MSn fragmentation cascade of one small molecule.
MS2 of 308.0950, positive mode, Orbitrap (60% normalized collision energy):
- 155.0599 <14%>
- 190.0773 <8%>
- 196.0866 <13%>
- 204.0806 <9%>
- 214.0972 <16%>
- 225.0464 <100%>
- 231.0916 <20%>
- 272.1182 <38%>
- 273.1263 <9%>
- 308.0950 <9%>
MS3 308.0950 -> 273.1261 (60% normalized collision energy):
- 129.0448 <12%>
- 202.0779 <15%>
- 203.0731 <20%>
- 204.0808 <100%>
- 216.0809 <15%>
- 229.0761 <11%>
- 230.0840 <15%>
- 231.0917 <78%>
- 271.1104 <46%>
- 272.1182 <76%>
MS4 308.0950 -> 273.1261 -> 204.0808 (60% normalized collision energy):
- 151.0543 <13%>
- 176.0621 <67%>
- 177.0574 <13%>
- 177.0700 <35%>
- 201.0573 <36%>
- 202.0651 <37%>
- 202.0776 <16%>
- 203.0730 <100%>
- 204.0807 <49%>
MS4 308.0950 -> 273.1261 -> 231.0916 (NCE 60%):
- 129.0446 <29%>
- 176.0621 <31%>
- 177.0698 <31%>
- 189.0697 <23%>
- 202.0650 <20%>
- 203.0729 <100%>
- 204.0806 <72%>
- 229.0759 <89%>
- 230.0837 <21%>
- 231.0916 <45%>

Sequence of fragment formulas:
C18H15ClN3+ -(Cl)-> C18H15N3+ -(C2H4N)-> C16H11N2+
1. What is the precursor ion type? [M+H]+
2. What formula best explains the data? C18H14ClN3
3. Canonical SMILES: Cc1nnc2n1-c1ccccc1C(c1ccc(Cl)cc1)=CC2
